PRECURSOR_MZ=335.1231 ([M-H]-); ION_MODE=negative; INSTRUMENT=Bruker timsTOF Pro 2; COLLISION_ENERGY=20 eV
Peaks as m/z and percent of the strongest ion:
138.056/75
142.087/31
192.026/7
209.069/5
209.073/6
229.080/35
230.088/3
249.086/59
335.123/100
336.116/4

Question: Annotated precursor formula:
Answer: C14H18F3N2O4-
Question: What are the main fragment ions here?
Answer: 249.086 C10H12F3N2O2-; 209.073 C10H10FN2O2-; 209.069 C10H11NO4-; 142.087 C7H12NO2-; 138.056 C7H8NO2-
Question: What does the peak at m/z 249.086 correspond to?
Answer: C10H12F3N2O2-
Question: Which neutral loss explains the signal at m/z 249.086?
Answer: C4H6O2
Question: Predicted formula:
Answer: C14H19F3N2O4
Question: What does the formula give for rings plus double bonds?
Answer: 5
Question: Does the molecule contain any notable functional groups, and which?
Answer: carboxylic acid; amide; lactam; trifluoromethyl
Question: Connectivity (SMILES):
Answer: CC(CN(C(=O)C1CC(=O)N(CC(F)(F)F)C1)C1CC1)C(=O)O
